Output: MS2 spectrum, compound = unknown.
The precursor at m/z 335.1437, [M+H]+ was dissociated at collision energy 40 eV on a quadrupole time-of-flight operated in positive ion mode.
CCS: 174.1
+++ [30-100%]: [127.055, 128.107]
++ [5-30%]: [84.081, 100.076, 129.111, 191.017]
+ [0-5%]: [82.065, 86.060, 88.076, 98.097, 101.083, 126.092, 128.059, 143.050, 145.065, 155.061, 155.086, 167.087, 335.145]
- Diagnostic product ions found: 100.076 = methylene-morpholinium
- What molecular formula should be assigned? C17H22N2O3S
- Total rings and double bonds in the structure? 8
- Annotation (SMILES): CC(CN1CCOCC1)NS(=O)(=O)c1cccc2ccccc12
